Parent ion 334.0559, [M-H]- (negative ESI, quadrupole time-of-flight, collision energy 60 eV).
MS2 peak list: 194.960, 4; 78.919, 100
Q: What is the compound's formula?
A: C15H18BrN3O
Q: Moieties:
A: amide, aniline nitrogen, nitrile, benzene ring, aryl bromide
Q: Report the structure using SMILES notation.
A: N#Cc1cc(Br)ccc1NCC1CCC(C(N)=O)CC1
